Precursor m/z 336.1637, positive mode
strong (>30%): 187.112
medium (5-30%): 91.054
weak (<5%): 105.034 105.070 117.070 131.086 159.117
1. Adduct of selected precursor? [M+H]+
2. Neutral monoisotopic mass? 335.1555
3. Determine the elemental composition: C18H25NO3S
4. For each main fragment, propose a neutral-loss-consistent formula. 187.112 C13H15O+; 91.054 C7H7+
5. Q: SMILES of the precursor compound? CS(=O)(=O)C1CCN(C(=O)c2ccc(C3CCCCC3)cc2)C1
6. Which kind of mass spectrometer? Bruker timsTOF Pro 2
7. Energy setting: 40 eV
8. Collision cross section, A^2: 186.2
